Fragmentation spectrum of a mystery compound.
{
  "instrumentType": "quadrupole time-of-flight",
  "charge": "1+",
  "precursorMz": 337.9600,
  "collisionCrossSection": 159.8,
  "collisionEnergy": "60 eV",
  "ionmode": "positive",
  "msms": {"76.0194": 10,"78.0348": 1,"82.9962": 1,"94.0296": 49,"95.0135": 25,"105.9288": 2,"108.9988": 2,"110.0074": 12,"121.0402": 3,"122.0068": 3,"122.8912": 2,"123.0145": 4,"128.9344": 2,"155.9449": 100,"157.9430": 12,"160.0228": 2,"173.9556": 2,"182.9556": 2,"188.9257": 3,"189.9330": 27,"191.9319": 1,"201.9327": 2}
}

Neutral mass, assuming [M+H]+: 337.9600 - 1.0073 = 336.9527 Da.
The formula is C12H8BrN3O2S (+2.0 ppm, RDBE 10).
The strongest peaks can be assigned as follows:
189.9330 C5H5BrNS+, loss of C7H4N2O2
155.9449 C5H3BrN+, loss of C7H6N2O2S
123.0145 C6H5NS+, loss of C6H4BrN2O2
110.0074 C5H4NS+, loss of C7H5BrN2O2
76.0194 C5H2N+, loss of C7H7BrN2O2S
Substructure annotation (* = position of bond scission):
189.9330 *Sc1ncccc1Br
155.9449 *c1ncccc1Br
123.0145 *CSc1ncccc1*
110.0074 *Sc1ncccc1*
Our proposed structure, Brc1cccnc1SCc1noc(-c2ccco2)n1, matches the formula C12H8BrN3O2S.
